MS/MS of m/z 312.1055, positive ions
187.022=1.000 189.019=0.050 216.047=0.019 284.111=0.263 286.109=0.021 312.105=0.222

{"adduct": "[M+H-NH3]+", "candidate_formulas": "C18H20N2O2S (+0.7 ppm), C15H18F6O (-4.3 ppm), C13H20F4N2OS (+4.6 ppm), C8H21FN8OS2 (-4.9 ppm); 59 CHNOPSFCl formulas within 10 ppm", "formula": "C18H20N2O2S", "fragments": "284.111 C17H18NOS+; 187.022 C11H7OS+", "neutral_losses": "CO (carbon monoxide) to 284.111", "rdbe": "10", "groups": "amide; benzene ring; thiophene", "smiles": "NC(=O)C1(CNC(=O)c2sccc2-c2ccccc2)CCCC1", "instrument": "Bruker timsTOF Pro 2", "collision_energy": "20 eV", "ccs": "169.6"}
